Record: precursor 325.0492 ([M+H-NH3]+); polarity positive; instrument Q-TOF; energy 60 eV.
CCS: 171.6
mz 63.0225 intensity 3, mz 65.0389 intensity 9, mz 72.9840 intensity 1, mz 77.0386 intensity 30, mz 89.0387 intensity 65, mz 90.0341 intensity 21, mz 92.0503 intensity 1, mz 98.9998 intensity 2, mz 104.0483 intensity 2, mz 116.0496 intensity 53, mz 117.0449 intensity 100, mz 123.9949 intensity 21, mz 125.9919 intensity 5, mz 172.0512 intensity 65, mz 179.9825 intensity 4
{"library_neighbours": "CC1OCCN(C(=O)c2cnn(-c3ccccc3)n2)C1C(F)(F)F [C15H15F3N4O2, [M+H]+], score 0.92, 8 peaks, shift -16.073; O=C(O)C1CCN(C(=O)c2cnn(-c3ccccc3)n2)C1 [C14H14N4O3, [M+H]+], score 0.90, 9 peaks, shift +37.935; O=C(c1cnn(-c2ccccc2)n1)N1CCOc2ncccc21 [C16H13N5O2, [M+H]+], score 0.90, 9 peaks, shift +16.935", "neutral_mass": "341.0680", "formula": "C16H12ClN5O2", "smiles": "NC(=O)c1c(Cl)cccc1NC(=O)c1cnn(-c2ccccc2)n1"}
